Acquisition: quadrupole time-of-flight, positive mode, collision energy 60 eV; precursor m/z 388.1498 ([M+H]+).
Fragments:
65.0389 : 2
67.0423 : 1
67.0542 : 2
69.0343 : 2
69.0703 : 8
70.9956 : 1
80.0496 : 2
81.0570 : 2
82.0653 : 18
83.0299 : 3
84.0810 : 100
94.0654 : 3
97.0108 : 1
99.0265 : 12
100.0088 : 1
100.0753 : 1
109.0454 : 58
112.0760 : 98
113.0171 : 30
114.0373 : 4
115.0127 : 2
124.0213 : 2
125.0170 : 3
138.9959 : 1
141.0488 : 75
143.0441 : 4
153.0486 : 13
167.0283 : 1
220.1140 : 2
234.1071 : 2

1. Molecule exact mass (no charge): 387.1417
2. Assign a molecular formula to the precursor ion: C20H23FN3O2S+
3. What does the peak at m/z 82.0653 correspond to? C5H8N+
4. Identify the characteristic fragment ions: 109.0454 = fluorobenzyl, 84.0810 = tetrahydropyridinium (piperidine type)
5. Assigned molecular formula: C20H22FN3O2S
6. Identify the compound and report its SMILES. O=C(Nc1nc(C2CC2)cs1)C1CCCN(C(=O)Cc2ccc(F)cc2)C1
